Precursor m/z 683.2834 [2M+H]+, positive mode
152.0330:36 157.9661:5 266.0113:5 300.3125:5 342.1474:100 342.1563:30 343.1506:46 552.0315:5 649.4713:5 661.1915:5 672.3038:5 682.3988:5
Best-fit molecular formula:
C18H19N3O4
What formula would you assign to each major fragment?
152.0330 C7H6NO3+
What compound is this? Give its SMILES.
O=c1cc(OC)c(C(=O)NC2CCCN(c3ccccc3)C2=O)c[nH]1
Instrument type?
Bruker timsTOF Pro 2
Which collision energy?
20/40/60 eV combined
Collision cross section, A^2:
268.2
